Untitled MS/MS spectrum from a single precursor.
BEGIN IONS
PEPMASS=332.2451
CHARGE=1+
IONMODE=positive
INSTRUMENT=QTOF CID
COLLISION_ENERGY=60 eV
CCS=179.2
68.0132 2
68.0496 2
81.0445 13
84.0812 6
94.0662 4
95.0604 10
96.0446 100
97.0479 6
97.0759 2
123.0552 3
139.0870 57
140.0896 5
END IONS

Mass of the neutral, [M+H]+ basis: 332.2451 - 1.0073 = 331.2378 Da
We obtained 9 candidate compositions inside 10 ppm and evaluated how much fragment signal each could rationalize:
C15H30FN5O2 -1.6 ppm, 93%
C18H29N5O +1.9 ppm, 95%
C16H34N3O2P -3.1 ppm, 93%
Parsimony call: C18H29N5O (+1.9 ppm, RDBE 7) beats C15H30FN5O2, which covers the fragments equally but needs more heteroatom kinds.
Annotated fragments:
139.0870 C7H11N2O+, loss of C11H19N3
96.0446 C5H6NO+, loss of C13H24N4
95.0604 C5H7N2+, loss of C13H23N3O
84.0812 C5H10N+, loss of C13H20N4O; tetrahydropyridinium (piperidine type)
81.0445 C4H5N2+, loss of C14H25N3O
The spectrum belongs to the C18H29N5O compound CCN1CCCC(CN(C)Cc2cc(C)on2)C1c1cnn(C)c1.
